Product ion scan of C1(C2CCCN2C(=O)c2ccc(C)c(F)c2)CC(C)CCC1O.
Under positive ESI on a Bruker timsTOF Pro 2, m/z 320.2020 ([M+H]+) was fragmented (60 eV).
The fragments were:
77.040   3; 79.055   2; 83.030   17; 91.055   3; 109.045   100 C7H6F+; 137.040   48 C8H6FO+
Ion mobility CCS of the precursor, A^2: 177.8
